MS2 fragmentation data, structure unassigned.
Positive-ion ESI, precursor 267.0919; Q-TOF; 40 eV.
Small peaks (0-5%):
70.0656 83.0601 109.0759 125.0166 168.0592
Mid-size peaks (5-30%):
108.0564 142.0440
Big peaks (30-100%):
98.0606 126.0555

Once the [M+H]+ adduct is accounted for, M = 267.0919 - 1.0073 = 266.0846 Da.
formula_candidates=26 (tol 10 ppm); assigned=C11H14N4O2S; error=+3.3 ppm; rdbe=7
Peak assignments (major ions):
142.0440 C5H8N3S+, loss of C6H7NO2
126.0555 C6H8NO2+, loss of C5H7N3S
108.0564 C5H6N3+, loss of C6H9NO2S
98.0606 C5H8NO+, loss of C6H7N3OS
Everything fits 1-{2-[(4-amino-6-methylpyrimidin-2-yl)sulfanyl]ethyl}pyrrolidine-2,5-dione, C11H14N4O2S, SMILES Cc1cc(N)nc(SCCN2C(=O)CCC2=O)n1.
